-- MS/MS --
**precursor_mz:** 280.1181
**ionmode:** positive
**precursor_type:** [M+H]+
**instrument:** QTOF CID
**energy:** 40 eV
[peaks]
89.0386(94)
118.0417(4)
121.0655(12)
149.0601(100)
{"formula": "C14H17NO5", "smiles": "COCc1ccc(C(=O)N2CCOCC2C(=O)O)cc1"}
